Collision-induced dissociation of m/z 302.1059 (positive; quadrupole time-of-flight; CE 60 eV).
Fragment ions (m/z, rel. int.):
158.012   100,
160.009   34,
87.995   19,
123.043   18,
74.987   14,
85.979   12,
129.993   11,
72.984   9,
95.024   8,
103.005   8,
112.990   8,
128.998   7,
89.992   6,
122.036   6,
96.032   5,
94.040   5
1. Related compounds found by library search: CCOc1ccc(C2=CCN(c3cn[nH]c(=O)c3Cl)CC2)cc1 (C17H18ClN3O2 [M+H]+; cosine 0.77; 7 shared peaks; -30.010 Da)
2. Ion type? [M+H]+
3. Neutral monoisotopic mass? 301.0982
4. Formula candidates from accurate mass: C16H16ClN3O (+1.4 ppm), C11H16ClF4N3 (+5.8 ppm), C11H13F6N3 (-9.1 ppm); 39 CHNOPSFCl formulas within 10 ppm
5. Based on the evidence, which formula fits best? C16H16ClN3O
6. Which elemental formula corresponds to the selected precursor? C16H17ClN3O+
7. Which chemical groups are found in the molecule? benzene ring; aryl chloride
8. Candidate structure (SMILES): Cc1ccc(C2=CCN(c3cn[nH]c(=O)c3Cl)CC2)cc1
